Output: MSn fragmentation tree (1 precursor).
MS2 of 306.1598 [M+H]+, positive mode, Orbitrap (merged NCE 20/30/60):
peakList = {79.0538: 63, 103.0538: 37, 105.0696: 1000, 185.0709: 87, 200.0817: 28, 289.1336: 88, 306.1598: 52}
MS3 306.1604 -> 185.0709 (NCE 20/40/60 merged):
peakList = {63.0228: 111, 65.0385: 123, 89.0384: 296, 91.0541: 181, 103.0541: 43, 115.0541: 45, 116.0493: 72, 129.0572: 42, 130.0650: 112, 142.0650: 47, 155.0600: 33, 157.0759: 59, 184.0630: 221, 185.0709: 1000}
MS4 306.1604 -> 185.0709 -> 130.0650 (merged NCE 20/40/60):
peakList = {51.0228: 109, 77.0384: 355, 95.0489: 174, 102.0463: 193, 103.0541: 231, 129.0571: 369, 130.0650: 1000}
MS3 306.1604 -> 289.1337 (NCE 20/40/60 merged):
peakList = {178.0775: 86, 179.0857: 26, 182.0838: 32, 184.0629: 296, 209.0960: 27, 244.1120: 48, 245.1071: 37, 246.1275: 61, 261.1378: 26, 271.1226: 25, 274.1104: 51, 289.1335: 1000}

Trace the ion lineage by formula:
C19H20N3O+ -(C8H11N)-> C11H9N2O+ -(C2HNO)-> C9H8N+
C19H20N3O+ -(H3N)-> C19H17N2O+
1. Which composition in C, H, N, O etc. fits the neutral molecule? C19H19N3O
2. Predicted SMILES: c1(CNCc2cccc(Oc3ncccn3)c2)ccc(C)cc1
